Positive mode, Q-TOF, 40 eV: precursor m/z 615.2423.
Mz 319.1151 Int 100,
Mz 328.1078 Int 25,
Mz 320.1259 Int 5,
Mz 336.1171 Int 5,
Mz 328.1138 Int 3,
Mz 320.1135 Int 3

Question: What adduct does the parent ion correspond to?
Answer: [2M+Na]+
Question: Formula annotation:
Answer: C16H16N4O2
